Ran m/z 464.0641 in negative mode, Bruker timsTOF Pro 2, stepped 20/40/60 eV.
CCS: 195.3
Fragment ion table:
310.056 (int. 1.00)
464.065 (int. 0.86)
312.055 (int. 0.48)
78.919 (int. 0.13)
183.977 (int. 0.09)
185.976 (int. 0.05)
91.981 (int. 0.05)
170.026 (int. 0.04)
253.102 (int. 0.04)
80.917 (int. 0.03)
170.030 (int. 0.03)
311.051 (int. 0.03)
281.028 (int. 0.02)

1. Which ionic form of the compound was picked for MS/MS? [M-H]-
2. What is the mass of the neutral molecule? 465.0722
3. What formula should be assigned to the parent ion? C20H23BrN3O3S-
4. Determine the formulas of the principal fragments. 310.056 C13H17BrN3O-; 253.102 C12H17N2O2S-; 183.977 C7H7BrN-; 91.981 CH2NO2S-; 78.919 Br-
5. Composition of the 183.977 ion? C7H7BrN-
6. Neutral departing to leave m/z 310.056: C7H6O2S
7. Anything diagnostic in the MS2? 78.919 = bromide
8. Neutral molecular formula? C20H24BrN3O3S
9. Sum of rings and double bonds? 10
10. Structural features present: amide; tertiary amine; sulfonamide; benzene ring; piperazine; aryl bromide
11. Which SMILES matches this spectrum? Cc1cc(Br)ccc1NC(=O)CN1CCN(S(=O)(=O)Cc2ccccc2)CC1
